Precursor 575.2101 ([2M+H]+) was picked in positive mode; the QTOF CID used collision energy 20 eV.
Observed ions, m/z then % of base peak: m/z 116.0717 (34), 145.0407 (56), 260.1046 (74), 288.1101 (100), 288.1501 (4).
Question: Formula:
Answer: C13H13N5O3
Question: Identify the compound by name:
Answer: 1-[4-(1H-1,2,3,4-tetrazol-1-yl)benzoyl]pyrrolidine-3-carboxylic acid
Question: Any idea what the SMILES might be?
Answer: O=C(O)C1CCN(C(=O)c2ccc(-n3cnnn3)cc2)C1
